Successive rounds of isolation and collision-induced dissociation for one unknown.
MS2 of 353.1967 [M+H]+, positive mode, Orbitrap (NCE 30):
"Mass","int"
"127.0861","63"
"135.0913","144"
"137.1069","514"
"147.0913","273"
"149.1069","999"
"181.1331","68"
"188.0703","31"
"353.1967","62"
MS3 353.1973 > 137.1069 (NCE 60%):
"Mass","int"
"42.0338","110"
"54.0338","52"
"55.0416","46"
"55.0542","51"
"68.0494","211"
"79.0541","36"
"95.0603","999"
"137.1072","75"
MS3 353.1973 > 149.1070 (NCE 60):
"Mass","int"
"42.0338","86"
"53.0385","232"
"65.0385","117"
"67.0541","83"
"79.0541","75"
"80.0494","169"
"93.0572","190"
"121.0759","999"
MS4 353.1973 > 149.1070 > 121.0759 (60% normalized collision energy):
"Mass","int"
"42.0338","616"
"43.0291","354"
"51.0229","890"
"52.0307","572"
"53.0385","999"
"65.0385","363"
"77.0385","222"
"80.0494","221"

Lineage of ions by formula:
C20H25N4O2+ -(C12H12N2O2)-> C8H13N2+
C20H25N4O2+ -(C11H12N2O2)-> C9H13N2+ -(C2H4)-> C7H9N2+
Formula	C20H24N4O2
Smiles	Cn1nc2c(c1CNC(=O)c1cccc(C(=O)NC3CC3)c1)CCCC2
